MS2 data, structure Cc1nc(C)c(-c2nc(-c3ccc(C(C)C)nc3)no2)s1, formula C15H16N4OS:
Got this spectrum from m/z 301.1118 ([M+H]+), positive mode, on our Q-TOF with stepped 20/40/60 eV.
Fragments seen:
m/z: 131.061; Int: 4
m/z: 132.068; Int: 3
m/z: 147.056; Int: 38
m/z: 147.093; Int: 5
m/z: 148.064; Int: 23
m/z: 163.087; Int: 44
m/z: 285.081; Int: 14 "C14H13N4OS+"
m/z: 301.113; Int: 100 "C15H17N4OS+"
CCS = 176.5
